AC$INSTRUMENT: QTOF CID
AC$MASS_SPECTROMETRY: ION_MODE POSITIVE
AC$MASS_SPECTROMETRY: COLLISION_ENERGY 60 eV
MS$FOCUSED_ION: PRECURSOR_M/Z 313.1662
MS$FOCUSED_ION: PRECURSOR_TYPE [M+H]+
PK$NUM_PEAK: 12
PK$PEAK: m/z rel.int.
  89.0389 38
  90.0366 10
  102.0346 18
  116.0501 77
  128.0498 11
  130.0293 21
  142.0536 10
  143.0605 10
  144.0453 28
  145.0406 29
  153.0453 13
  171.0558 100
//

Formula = C17H20N4O2
Smiles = CC(=O)N1CCC(NC(=O)c2ccccc2-n2cccn2)CC1
